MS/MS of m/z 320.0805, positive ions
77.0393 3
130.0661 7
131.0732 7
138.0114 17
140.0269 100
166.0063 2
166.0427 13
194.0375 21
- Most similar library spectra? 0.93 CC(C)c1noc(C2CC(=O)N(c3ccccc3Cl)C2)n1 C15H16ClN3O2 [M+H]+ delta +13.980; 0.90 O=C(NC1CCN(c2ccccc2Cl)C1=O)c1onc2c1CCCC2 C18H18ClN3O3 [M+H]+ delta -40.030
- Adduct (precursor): [M+H]+
- Formulas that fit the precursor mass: C15H14ClN3O3 (+2.7 ppm), C10H14FN5O4S (-5.7 ppm), C11H15F5NO2P (-8.9 ppm); 70 CHNOPSFCl formulas within 10 ppm
- State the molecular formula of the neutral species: C15H14ClN3O3
- Identify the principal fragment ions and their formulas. 194.0375 C10H9ClNO+, 140.0269 C7H7ClN+, 138.0114 C7H5ClN+
- Which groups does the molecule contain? amide; lactam; benzene ring; aryl chloride
- What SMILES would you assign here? Cc1cc(C(=O)NC2CCN(c3ccccc3Cl)C2=O)on1
- Instrument: Bruker timsTOF Pro 2
- Energy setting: 40 eV
- CCS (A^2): 171.8
